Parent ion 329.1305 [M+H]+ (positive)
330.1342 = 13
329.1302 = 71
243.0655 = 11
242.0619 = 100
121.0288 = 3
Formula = C18H17FN2O3
Precursor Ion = C18H18FN2O3+
Fragments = 242.0619 C14H9FNO2+
Neutral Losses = C4H9NO (morpholine) to 242.0619
Smiles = O=C(Nc1ccc(C(=O)N2CCOCC2)cc1)c1cccc(F)c1
Instrument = Bruker timsTOF Pro 2
Collision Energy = 20 eV
Ccs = 184.5
